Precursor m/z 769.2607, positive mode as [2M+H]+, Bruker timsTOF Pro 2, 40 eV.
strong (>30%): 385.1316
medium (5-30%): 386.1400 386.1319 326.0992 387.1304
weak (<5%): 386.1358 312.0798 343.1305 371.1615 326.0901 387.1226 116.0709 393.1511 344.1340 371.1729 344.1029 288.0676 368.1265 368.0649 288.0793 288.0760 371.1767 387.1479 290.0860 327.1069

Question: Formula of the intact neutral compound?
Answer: C19H20N4O3S
Question: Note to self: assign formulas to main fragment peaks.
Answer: 312.0798 C16H14N3O2S+
Question: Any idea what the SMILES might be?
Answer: CC(=O)N1CC(NC(=O)c2cc(-c3cc(C)sc3C)nc3onc(C)c23)C1
Question: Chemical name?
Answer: N-(1-acetylazetidin-3-yl)-6-(2,5-dimethylthiophen-3-yl)-3-methyl-[1,2]oxazolo[5,4-b]pyridine-4-carboxamide
